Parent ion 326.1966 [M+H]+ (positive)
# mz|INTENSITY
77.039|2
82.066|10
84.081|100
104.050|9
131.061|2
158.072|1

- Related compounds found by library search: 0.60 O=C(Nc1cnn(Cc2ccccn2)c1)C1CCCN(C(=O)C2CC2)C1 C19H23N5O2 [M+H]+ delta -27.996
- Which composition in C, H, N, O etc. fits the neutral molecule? C18H23N5O
- Which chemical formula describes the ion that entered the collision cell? C18H24N5O+
- Which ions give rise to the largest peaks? 104.050 C7H6N+, 84.081 C5H10N+, 82.066 C5H8N+
- Going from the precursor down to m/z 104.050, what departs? C11H18N4O
- Assigned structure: CN1CCCC1C(=O)N(Cc1ccc(-n2cncn2)cc1)C1CC1
- Instrument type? Bruker timsTOF Pro 2
- CE: 60 eV
- CCS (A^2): 184.7
